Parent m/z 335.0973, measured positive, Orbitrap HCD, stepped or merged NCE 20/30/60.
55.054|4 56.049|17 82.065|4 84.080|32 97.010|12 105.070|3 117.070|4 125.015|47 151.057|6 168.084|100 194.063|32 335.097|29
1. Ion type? [M+H]+
2. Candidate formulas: C9H15ClN8O4 (-1.4 ppm), C17H19ClN2OS (-1.9 ppm), C12H16F2N4O3S (-3.3 ppm); 43 CHNOPSFCl formulas within 5 ppm
3. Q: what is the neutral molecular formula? C17H19ClN2OS
4. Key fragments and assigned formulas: 194.063 C10H12NOS+, 168.084 C9H14NS+, 125.015 C7H6Cl+, 84.080 C5H10N+, 56.049 C3H6N+
5. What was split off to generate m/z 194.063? C7H8ClN
6. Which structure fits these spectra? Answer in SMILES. c1(Cl)ccc(CNC(=O)N2CCC(c3ccsc3)CC2)cc1
